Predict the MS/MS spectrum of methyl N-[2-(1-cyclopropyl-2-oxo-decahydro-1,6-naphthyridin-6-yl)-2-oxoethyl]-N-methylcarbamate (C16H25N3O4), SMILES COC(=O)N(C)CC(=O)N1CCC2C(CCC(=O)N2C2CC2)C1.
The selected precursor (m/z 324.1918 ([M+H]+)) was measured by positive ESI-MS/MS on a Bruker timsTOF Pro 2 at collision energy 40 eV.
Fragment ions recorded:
102.056 999 C4H8NO2+
152.108 94 C9H14NO+
150.092 86 C9H12NO+
110.061 42 C6H8NO+
125.072 37 C6H9N2O+
292.166 31 C15H22N3O3+
140.108 30 C8H14NO+
153.066 27 C7H9N2O2+
82.066 23 C5H8N+
130.049 20 C5H8NO3+
CCS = 166.6
